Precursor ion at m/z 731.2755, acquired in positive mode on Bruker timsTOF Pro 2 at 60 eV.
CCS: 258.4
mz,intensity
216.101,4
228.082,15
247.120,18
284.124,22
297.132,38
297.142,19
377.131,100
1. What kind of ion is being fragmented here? [2M+Na]+
2. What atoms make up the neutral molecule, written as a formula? C17H23FN2O3S
3. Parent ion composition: C34H46F2N4NaO6S2+
4. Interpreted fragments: 228.082 C14H11FNO+
5. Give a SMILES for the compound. CCCN1CCN(C(=O)C2(S(C)(=O)=O)CCC2)c2cc(F)ccc21
